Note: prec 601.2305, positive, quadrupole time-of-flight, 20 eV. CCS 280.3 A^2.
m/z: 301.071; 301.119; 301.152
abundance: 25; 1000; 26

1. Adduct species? [2M+H]+
2. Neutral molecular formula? C16H16N2O4
3. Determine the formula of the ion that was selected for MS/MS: C32H33N4O8+
4. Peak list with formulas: 301.119 C16H17N2O4+
